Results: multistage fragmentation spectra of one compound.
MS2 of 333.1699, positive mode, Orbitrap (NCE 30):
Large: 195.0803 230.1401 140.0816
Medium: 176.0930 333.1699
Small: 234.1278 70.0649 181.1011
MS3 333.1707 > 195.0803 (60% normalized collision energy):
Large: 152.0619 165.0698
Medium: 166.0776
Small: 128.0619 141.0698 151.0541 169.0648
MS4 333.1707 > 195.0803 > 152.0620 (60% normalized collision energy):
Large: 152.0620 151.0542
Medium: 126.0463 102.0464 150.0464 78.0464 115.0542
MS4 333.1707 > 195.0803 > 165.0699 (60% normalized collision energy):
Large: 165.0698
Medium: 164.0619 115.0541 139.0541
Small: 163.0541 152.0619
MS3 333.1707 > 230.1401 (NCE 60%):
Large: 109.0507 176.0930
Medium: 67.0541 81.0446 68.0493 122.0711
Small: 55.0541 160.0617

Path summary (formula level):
C20H21N4O+ -(C6H10N4)-> C14H11O+ -(C2H3O)-> C12H8+
C20H21N4O+ -(C6H10N4)-> C14H11O+ -(CH2O)-> C13H9+
Ionized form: [M+H]+. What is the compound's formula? C20H20N4O. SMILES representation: Cc1ccc(-c2ccc(C(=O)N3CC(Cn4ccnn4)C3)cc2)cc1.
